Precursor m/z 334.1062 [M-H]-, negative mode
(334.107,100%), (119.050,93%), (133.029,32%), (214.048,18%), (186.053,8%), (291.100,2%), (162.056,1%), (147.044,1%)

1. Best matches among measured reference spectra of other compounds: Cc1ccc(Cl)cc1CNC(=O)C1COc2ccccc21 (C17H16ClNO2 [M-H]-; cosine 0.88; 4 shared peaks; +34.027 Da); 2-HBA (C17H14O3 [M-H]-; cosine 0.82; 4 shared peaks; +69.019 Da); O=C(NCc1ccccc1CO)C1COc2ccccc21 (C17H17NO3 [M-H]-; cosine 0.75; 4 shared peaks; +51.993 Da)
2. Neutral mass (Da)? 335.1133
3. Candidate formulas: C18H16F3NO2 (+0.5 ppm), C8H14F5N7O2 (+1.7 ppm), C14H26NO2PS2 (-2.3 ppm), C12H22Cl2F3N3 (-2.4 ppm), C10H18ClN7O4 (+7.7 ppm); 67 CHNOPSFCl formulas within 10 ppm
4. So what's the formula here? C18H16F3NO2
5. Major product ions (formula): 214.048 C10H7F3NO-; 186.053 C9H7F3N-; 133.029 C8H5O2-; 119.050 C8H7O-
6. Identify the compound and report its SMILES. Cc1cc(C(F)(F)F)ccc1CNC(=O)C1COc2ccccc21
7. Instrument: Bruker timsTOF Pro 2
8. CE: 20 eV
9. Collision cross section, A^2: 177.5
